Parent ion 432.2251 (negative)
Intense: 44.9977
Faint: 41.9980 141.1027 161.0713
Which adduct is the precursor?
[M+HCOO]-
So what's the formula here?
C20H29N5O3
The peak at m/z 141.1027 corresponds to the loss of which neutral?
C14H17N3O4
Annotated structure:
Cn1cncc1C1C(C(=O)N2CCCC(CC(N)=O)C2)CCC(=O)N1C1CC1
Instrument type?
Orbitrap ID-X
Energy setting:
NCE 60%
